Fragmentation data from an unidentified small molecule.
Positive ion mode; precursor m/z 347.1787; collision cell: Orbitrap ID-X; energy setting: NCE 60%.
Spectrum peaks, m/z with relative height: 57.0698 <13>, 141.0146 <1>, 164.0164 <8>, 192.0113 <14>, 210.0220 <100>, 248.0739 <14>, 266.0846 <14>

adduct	[M+H]+
neutral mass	346.1715
precursor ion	C19H27N2O2S+
formula	C19H26N2O2S
groups	amide, pyridine, thiophene
smiles	Cc1sc2ccn(CC(C)C)c(=O)c2c1C(=O)N1CCCCCC1
name	3-(AZEPANE-1-CARBONYL)-2-METHYL-5-(2-METHYLPROPYL)-4H,5H-THIENO[3,2-C]PYRIDIN-4-ONE
